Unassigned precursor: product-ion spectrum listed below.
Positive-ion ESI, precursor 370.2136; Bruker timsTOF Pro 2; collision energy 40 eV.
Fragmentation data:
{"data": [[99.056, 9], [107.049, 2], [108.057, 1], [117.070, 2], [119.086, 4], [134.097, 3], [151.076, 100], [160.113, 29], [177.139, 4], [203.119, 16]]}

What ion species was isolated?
[M+H]+
Which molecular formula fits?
C21H27N3O3
Can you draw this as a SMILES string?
COc1ccc(CNC(=O)NCCN2CCc3ccccc3C2)cc1OC
